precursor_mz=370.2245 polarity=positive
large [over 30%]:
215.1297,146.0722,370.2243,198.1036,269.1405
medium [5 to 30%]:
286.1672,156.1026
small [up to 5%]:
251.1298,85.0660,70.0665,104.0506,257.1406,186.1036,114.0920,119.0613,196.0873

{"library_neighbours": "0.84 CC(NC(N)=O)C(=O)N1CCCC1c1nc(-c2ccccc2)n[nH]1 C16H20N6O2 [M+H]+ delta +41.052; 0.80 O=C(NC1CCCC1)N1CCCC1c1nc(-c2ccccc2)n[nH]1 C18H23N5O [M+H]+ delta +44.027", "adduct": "[M+H]+", "formula": "C20H27N5O2", "smiles": "C1CCN(C(=O)CCNC(=O)CC(C)C)C1c1nc(-c2ccccc2)n[nH]1", "instrument": "Bruker timsTOF Pro 2", "collision_energy": "20/40/60 eV combined", "ccs": "185.6"}
